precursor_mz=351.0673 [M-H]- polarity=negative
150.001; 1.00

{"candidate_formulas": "C16H12N6O2S (+0.9 ppm), C15H14ClFN4O3 (+2.1 ppm), C15H17ClN4O2S (-4.3 ppm), C12H12N6O7 (-6.2 ppm), C12H15ClF6N2O (-8.9 ppm); 134 CHNOPSFCl formulas within 10 ppm", "formula": "C16H12N6O2S", "fragments": "150.001 C7H4NOS-", "smiles": "Cn1nnnc1-c1cccc(NC(=O)c2cc(-c3cccs3)on2)c1", "instrument": "Bruker timsTOF Pro 2", "collision_energy": "20 eV", "ccs": "203.2"}
